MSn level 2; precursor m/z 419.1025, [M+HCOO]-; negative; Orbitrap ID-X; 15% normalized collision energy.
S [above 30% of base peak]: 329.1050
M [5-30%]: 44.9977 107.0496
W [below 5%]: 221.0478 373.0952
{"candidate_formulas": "C20H15ClN6 (-1.0 ppm), C19H19ClN2O4 (+2.6 ppm), C9H18Cl2F2N10 (-4.8 ppm); 72 CHNOPSFCl formulas within 5 ppm", "formula": "C19H19ClN2O4", "precursor_ion": "C20H20ClN2O6-", "fragments": "373.0952 C19H18ClN2O4-, 329.1050 C18H18ClN2O2-, 221.0478 C11H10ClN2O-, 107.0496 C7H7O-, 44.9977 CHO2-", "neutral_losses": "CH2O2 (formic acid from the adduct) to 373.0952", "smiles": "Cc1ccccc1OCC(=O)NCC1CN(c2cccc(Cl)c2)C(=O)O1"}
